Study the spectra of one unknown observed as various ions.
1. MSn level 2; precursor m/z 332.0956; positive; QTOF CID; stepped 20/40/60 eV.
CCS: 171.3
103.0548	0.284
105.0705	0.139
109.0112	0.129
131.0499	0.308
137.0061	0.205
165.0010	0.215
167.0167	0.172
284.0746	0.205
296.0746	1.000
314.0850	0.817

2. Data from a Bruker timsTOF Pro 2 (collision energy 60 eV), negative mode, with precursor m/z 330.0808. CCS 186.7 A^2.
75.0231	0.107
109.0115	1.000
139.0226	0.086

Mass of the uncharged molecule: 331.0883 from 332.0956 as [M+H]+; 331.0881 from 330.0808 as [M-H]-.
FORMULA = C17H17NO4S
FRAGMENTS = from the [M+H]+ precursor, 314.0850 C17H16NO3S+, 296.0746 C17H14NO2S+, 165.0010 C8H5O2S+, 131.0499 C9H7O+, 103.0548 C8H7+
SMILES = c1cc(CCNC(=O)c2cc3c(s2)CCOC3)cc(C(=O)O)c1
